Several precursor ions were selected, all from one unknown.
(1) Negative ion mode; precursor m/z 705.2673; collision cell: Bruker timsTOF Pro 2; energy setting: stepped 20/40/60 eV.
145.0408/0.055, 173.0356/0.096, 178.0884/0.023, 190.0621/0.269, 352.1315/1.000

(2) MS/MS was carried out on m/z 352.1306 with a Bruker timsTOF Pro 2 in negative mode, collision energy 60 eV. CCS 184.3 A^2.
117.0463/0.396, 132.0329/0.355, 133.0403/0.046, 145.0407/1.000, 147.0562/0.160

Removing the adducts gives 353.1373 from 705.2673 as [2M-H]-; 353.1379 from 352.1306 as [M-H]-.
{"formula": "C19H19N3O4", "fragments": "from the [2M-H]- precursor, 352.1315 C19H18N3O4-, 190.0621 C9H8N3O2-, 173.0356 C9H5N2O2-, 145.0408 C8H5N2O-", "smiles": "Cc1ccc(C(CC(=O)O)NC(=O)Cn2c(=O)[nH]c3ccccc32)cc1", "name": "3-(4-methylphenyl)-3-[2-(2-oxo-2,3-dihydro-1H-1,3-benzodiazol-1-yl)acetamido]propanoic acid"}
